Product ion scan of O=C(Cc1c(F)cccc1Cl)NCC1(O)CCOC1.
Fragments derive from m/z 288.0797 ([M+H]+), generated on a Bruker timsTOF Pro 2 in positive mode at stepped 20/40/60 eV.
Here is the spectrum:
288.080 12 C13H16ClFNO3+
270.069 15 C13H14ClFNO2+
143.006 87 C7H5ClF+
108.038 5 C7H5F+
107.030 8 C7H4F+
100.076 8 C5H10NO+
83.050 100 C5H7O+
82.066 6 C5H8N+
CCS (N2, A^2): 160.2
